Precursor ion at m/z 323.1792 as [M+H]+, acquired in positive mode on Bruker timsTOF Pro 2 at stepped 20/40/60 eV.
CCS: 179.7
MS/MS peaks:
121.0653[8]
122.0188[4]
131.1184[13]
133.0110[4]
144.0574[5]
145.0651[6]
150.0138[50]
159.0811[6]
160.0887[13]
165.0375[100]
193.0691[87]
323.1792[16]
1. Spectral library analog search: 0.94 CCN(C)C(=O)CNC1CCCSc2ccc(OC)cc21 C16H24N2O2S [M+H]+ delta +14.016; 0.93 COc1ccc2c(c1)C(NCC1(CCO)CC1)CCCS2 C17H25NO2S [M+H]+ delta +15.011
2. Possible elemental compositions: C10H26N8S2 (-0.8 ppm), C17H26N2O2S (+1.3 ppm), C16H28ClFO3 (+2.6 ppm), C9H22F4N6O2 (-6.6 ppm); 29 CHNOPSFCl formulas within 10 ppm
3. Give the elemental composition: C17H26N2O2S
4. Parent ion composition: C17H27N2O2S+
5. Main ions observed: 193.0691 C11H13OS+; 165.0375 C9H9OS+; 150.0138 C8H6OS+
6. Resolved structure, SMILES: CNC(=O)C(C)(C)CNC1CCCSc2ccc(OC)cc21
7. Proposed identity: 3-[(7-methoxy-2,3,4,5-tetrahydro-1-benzothiepin-5-yl)amino]-N,2,2-trimethylpropanamide
